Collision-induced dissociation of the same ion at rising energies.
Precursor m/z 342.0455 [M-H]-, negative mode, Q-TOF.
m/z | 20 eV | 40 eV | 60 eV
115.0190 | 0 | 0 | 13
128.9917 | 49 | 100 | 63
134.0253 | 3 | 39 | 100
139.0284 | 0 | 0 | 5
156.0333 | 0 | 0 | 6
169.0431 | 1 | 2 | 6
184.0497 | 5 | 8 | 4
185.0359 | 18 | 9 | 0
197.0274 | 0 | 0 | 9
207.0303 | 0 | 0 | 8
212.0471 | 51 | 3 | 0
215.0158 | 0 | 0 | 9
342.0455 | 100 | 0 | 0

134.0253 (C7H4NO2-) becomes the base peak at high energy, while 342.0455 (C17H10ClFN3O2-) holds that role at low energy.
- Dominant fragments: 212.0471 C11H6N3O2-; 134.0253 C7H4NO2-; 128.9917 C6H3ClF-
- Empirical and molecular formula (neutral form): C17H11ClFN3O2
- Common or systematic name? 5-chloro-2-fluoro-N-[3-(pyridazin-3-yloxy)phenyl]benzamide
- Deduced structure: O=C(Nc1cccc(Oc2cccnn2)c1)c1cc(Cl)ccc1F
